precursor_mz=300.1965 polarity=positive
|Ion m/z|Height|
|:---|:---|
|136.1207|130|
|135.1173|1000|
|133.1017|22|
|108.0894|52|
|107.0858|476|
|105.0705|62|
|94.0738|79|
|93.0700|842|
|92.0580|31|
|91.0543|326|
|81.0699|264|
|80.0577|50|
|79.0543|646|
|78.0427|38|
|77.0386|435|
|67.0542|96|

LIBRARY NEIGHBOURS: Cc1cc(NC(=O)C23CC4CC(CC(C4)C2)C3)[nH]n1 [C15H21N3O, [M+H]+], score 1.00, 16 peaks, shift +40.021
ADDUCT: [M+H]+
NEUTRAL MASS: 299.1885
FORMULA: C19H25NO2
SMILES: COc1ccccc1CC(=O)NC12CC3CC(CC(C3)C1)C2
INSTRUMENT: Bruker timsTOF Pro 2
COLLISION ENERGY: 60 eV
CCS: 176.1
